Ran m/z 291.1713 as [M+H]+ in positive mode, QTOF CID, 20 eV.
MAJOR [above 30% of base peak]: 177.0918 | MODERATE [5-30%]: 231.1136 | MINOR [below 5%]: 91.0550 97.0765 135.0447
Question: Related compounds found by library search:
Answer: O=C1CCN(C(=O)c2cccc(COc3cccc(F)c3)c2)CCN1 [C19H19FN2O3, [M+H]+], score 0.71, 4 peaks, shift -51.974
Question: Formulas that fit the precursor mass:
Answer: C16H22N2O3 (+3.4 ppm), C16H22F4 (-6.0 ppm), C11H23ClN6O (+6.3 ppm), C13H26N2O3S (-8.2 ppm), C13H23F5O (-9.9 ppm); 16 CHNOPSFCl formulas within 10 ppm
Question: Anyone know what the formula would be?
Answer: C16H22N2O3
Question: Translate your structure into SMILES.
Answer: CC(C)OCc1ccc(C(=O)N2CCNC(=O)CC2)cc1
